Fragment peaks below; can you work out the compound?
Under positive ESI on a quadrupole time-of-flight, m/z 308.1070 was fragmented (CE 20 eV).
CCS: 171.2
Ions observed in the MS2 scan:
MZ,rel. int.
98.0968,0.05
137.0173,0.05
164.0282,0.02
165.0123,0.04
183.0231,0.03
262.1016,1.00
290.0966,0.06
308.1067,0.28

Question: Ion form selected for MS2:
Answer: [M+H]+
Question: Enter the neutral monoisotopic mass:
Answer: 307.0991
Question: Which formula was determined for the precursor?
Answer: C14H18N3O3S+
Question: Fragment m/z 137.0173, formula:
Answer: C6H5N2S+
Question: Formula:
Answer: C14H17N3O3S
Question: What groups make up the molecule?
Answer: carboxylic acid; amide; imidazole; thiazole
Question: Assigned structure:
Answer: O=C(Cc1cn2ccsc2n1)NC1(C(=O)O)CCCCC1
